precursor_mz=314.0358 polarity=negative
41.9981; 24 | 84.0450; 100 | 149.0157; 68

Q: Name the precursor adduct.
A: [M+Cl]-
Q: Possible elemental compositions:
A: C6H16Cl2FN5O2 (-0.4 ppm), C14H14ClNO3 (+0.6 ppm), C13H14NO4P (+1.3 ppm), C13H6FN7 (-1.7 ppm); 20 CHNOPSFCl formulas within 5 ppm
Q: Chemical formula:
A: C14H14ClNO3
Q: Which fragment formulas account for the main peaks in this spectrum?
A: 149.0157 C9H6Cl-, 84.0450 C4H6NO-, 41.9981 CNO-
Q: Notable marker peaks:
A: 41.9981 = cyanate
Q: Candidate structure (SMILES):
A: O=C(O)C1CC1C(=O)NC1CCc2c(Cl)cccc21
Q: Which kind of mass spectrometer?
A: Orbitrap ID-X
Q: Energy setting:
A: NCE 60%
